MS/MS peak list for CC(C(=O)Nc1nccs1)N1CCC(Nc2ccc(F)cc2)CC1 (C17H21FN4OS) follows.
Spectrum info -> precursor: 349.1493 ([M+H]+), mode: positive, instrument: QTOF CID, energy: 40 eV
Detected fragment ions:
[81.0706, 3]
[98.0976, 11]
[110.0971, 28]
[113.0179, 12]
[127.0331, 6]
[155.0290, 3]
[164.0879, 100]
[221.1455, 37]
Ion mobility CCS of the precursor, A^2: 186.5
